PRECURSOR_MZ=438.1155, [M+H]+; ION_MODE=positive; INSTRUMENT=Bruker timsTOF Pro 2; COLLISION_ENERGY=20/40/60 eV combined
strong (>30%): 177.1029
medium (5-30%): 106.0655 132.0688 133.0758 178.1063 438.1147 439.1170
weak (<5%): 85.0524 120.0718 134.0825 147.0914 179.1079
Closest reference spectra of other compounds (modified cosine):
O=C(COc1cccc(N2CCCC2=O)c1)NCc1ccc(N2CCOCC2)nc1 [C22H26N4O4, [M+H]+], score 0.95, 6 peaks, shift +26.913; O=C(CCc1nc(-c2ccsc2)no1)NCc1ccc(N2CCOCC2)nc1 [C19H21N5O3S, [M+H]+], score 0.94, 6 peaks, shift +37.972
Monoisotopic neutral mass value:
437.1077
Possible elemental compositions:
C13H22F3N3O8S (+0.6 ppm), C22H20ClN5OS (+1.2 ppm), C19H21ClFN5O2S (-1.4 ppm); 248 CHNOPSFCl formulas within 10 ppm
Anyone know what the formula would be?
C22H20ClN5OS
Propose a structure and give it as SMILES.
Clc1ccc(-c2csc3ncnc(NCc4ccc(N5CCOCC5)nc4)c23)cc1
